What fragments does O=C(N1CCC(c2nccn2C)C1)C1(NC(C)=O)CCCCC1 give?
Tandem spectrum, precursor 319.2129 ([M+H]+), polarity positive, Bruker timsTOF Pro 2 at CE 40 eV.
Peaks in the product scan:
No.	M/Z	RA	annotation
1	83.061	8	C4H7N2+
2	95.061	11	C5H7N2+
3	98.097	96	C6H12N+
4	109.077	3	C6H9N2+
5	121.076	5	C7H9N2+
6	123.092	41	C7H11N2+
7	140.107	21	C8H14NO+
8	152.119	100	C8H14N3+
Collision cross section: 174.7
